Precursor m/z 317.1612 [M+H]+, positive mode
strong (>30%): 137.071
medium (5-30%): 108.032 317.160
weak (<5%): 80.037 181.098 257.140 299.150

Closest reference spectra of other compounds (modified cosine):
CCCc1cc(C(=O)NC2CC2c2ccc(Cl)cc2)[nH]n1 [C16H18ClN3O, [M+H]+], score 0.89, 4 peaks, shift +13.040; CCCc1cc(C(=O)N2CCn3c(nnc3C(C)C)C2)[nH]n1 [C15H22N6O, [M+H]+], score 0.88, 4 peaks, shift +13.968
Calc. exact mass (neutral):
316.1535
Neutral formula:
C16H20N4O3
If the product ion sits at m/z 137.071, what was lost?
C9H12N2O2
SMILES:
CCCc1cc(C(=O)Nc2ccc(NC(=O)COC)cc2)[nH]n1
Which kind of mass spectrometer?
Bruker timsTOF Pro 2
CE:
20/40/60 eV combined
Collision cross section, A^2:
186.8
